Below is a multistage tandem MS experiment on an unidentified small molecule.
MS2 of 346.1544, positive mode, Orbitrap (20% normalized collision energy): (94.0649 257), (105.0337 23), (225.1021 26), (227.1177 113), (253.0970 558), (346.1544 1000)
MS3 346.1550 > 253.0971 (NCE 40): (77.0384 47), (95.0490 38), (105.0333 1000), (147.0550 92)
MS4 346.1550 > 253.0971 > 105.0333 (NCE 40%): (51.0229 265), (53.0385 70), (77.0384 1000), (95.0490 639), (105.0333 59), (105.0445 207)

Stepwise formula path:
C21H20N3O2+ -(C6H7N)-> C15H13N2O2+ -(C8H8N2O)-> C7H5O+
1. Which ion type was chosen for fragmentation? [M+H]+
2. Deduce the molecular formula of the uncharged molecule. C21H19N3O2
3. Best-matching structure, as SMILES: Cc1cc(NC(=O)Nc2ccccc2)ccc1NC(=O)c1ccccc1
